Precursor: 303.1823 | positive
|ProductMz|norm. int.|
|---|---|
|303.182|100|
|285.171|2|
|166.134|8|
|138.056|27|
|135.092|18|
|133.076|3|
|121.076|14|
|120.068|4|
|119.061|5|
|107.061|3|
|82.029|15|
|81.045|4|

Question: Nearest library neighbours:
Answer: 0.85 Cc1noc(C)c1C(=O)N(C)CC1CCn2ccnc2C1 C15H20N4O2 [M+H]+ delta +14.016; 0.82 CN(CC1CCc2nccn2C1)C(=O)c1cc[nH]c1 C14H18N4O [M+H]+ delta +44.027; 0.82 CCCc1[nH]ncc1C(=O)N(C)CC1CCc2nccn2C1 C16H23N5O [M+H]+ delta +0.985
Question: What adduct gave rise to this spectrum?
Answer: [M+H]+
Question: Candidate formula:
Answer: C16H22N4O2
Question: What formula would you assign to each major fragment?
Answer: 138.056 C7H8NO2+; 135.092 C8H11N2+; 82.029 C4H4NO+
Question: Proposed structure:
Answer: CCc1onc(C)c1C(=O)N(C)CC1CCn2ccnc2C1
Question: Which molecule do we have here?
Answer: 5-ethyl-N-({5H,6H,7H,8H-imidazo[1,2-a]pyridin-7-yl}methyl)-N,3-dimethyl-1,2-oxazole-4-carboxamide
Question: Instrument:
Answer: Bruker timsTOF Pro 2
Question: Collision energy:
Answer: stepped 20/40/60 eV
Question: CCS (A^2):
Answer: 172.7
